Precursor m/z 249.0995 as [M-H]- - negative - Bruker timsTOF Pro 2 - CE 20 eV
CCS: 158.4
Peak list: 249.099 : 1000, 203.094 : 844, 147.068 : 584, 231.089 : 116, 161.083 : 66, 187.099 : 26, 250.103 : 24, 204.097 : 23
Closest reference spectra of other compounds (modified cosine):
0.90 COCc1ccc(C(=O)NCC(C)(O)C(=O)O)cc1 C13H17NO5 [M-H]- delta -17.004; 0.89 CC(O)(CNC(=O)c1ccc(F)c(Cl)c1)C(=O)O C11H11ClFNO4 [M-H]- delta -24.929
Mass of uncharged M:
250.1066
Neutral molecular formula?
C11H14N4O3
Q: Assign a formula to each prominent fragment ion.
231.089 C11H11N4O2-, 203.094 C10H11N4O-, 147.068 C7H7N4-
What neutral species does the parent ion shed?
H2O (water) to 231.089, CH2O2 (formic acid (or H2O + CO)) to 203.094
Predicted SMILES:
Cc1cc2c(NCC(C)(O)C(=O)O)nccn2n1
